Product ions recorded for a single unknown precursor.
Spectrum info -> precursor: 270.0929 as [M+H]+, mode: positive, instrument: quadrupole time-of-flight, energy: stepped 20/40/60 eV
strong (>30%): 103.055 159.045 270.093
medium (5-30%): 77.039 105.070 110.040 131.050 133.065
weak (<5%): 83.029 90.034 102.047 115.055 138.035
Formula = C16H12FNO2
Name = N-(2-fluorophenyl)-3-methyl-1-benzofuran-2-carboxamide
Smiles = Cc1c(C(=O)Nc2ccccc2F)oc2ccccc12
